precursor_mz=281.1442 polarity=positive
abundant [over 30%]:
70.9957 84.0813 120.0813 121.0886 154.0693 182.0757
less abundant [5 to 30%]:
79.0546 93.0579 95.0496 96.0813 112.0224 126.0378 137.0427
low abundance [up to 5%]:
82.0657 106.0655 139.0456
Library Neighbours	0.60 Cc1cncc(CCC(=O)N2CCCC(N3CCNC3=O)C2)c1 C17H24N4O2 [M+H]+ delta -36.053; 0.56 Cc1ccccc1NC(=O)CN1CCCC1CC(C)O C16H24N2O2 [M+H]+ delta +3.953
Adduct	[M+H]+
Formula	C13H20N4OS
Fragments	182.0757 C8H12N3S+; 121.0886 C8H11N+; 120.0813 C8H10N+; 93.0579 C6H7N+; 84.0813 C5H10N+
Groups	amide, secondary amine
Smiles	O=C(NCC1CC1)C1(NCc2csnn2)CCCC1
Instrument	Bruker timsTOF Pro 2
Collision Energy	40 eV
Ccs	169.2
